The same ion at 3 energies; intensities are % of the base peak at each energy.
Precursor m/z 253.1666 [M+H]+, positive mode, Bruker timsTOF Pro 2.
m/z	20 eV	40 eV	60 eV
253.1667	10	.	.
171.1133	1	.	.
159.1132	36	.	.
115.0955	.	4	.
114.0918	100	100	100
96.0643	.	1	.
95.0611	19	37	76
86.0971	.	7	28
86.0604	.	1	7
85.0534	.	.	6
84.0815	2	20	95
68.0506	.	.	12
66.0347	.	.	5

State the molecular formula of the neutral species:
C12H20N4O2
Structure, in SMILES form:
CCN1CCOCC1C(=O)NCc1c[nH]nc1C
